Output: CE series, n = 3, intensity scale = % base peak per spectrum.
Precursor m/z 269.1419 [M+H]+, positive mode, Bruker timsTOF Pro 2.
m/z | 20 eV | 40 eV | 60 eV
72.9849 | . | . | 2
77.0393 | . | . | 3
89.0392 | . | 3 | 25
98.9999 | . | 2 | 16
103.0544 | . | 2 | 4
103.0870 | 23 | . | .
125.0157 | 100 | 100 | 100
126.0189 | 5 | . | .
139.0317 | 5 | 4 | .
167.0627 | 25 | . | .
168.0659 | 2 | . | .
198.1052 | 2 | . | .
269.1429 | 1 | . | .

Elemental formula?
C14H21ClN2O
Q: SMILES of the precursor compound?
CC(N)C(=O)N(C)C(c1ccccc1Cl)C(C)C
